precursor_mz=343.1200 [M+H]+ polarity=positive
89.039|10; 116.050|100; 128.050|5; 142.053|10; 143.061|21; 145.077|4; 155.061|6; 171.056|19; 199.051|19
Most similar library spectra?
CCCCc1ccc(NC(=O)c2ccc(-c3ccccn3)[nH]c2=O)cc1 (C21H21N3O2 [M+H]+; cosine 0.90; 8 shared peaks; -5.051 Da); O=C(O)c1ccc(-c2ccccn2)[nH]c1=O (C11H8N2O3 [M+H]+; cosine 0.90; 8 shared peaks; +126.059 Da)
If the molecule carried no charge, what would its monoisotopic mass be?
342.1117
Which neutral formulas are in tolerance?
C10H23N4O5PS (+0.1 ppm), C11H20ClF5N2O2 (-1.8 ppm), C20H14N4O2 (+3.1 ppm), C12H24ClFN4S2 (+3.6 ppm), C15H20FN2O4P (-5.1 ppm); 75 CHNOPSFCl formulas within 10 ppm
Anyone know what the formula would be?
C20H14N4O2
Fragment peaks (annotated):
199.051 C11H7N2O2+; 171.056 C10H7N2O+; 155.061 C10H7N2+; 145.077 C9H9N2+; 143.061 C9H7N2+; 142.053 C9H6N2+; 128.050 C9H6N+
Groups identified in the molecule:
amide; benzene ring; pyridine
Give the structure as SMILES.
O=C(Nc1cccc2cccnc12)c1ccc(-c2ccccn2)[nH]c1=O
Which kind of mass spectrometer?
Bruker timsTOF Pro 2
Collision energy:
60 eV
Collision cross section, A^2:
177.3
